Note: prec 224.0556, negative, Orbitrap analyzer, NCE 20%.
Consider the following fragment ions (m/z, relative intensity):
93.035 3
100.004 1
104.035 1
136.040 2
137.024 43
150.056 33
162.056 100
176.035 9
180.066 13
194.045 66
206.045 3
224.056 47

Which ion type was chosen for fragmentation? [M-H]-. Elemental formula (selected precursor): C10H10NO5-. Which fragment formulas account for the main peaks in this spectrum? 194.045 C9H8NO4-, 180.066 C9H10NO3-, 176.035 C9H6NO3-, 162.056 C9H8NO2-, 150.056 C8H8NO2-. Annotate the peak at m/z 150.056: C8H8NO2-. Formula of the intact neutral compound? C10H11NO5. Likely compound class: Benzenoids > Benzene and substituted derivatives > Benzoic acids and derivatives. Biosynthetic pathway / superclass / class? Amino acids and Peptides; Small peptides. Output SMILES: OC(=O)C(CO)NC(=O)c1ccccc1O. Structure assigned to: Madurastatin B2. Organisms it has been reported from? Actinomadura madurae.
